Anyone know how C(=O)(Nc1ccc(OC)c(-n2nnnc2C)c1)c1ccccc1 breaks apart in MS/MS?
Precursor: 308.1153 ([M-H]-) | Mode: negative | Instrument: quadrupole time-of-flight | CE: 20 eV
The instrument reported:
308.1146 64
293.0911 39
265.0859 100
251.0776 7
250.0629 18
249.0905 21
239.0822 18
224.0591 7
211.0878 7
172.0517 16
160.0519 45
119.0249 16
CCS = 175.9
